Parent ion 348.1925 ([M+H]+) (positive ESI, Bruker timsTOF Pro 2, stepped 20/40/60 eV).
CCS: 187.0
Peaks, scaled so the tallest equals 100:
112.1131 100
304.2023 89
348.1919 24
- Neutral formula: C18H25N3O4
- Give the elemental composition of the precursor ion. C18H26N3O4+
- Detected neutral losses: CO2 (carbon dioxide) to 304.2023
- Functional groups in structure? carboxylic acid, amide, tertiary amine, benzene ring
- Which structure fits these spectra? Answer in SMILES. CC(C(=O)O)C(=O)Nc1cccc(NC(=O)CN2CCCCCC2)c1
